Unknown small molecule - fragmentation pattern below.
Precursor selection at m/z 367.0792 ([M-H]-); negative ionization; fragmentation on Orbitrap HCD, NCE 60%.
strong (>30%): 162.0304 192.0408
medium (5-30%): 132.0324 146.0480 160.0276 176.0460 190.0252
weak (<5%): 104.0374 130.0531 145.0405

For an [M-H]- ion, the uncharged species has mass 367.0792 + 1.0073 = 368.0865 Da.
Mass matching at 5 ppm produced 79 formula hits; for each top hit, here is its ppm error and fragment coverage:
C13H16ClF3N4O3 +0.5 ppm, 100%
C14H14F2N6O2S -0.6 ppm, 100%
C11H13ClN10O3 +1.1 ppm, 100%
C16H12N6O5 -1.2 ppm, 100%
C11H12F4N6O4 +2.3 ppm, 100%
Coverage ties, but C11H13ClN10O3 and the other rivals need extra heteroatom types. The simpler C16H12N6O5 is right (-1.2 ppm; RDBE 14).
Which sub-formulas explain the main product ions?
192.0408 C8H6N3O3-, loss of C8H5N3O2
190.0252 C8H4N3O3-, loss of C8H7N3O2
176.0460 C8H6N3O2-, loss of C8H5N3O3
162.0304 C7H4N3O2-, loss of C9H7N3O3
145.0405 C8H5N2O-, loss of C8H6N4O4
130.0531 C8H6N2-, loss of C8H5N4O5
To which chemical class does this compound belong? Organoheterocyclic compounds > Benzimidazoles
With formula C16H12N6O5, the structure that explains the spectrum is O=[N+]([O-])c1ccc2nc(COCc3nc4ccc([N+](=O)[O-])cc4[nH]3)[nH]c2c1.
